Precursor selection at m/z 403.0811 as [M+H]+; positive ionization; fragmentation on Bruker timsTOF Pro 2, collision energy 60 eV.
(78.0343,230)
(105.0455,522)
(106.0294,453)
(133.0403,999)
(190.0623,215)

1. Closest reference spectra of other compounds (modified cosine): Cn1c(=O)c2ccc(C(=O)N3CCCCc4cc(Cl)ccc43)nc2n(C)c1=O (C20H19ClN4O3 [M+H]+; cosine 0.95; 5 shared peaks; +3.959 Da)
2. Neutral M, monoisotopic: 402.0731
3. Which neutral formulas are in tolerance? C14H22ClF2N2O3PS (-1.8 ppm), C18H15ClN4O5 (+1.8 ppm), C17H20Cl2N2O5 (-2.7 ppm), C11H18Cl2F2N8S (+4.5 ppm), C14H16F5N2O4P (-7.4 ppm); 239 CHNOPSFCl formulas within 10 ppm
4. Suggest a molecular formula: C18H15ClN4O5
5. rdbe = 13
6. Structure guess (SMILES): COC(=O)c1ccc(Cl)c(NC(=O)c2ccc3c(=O)n(C)c(=O)n(C)c3n2)c1
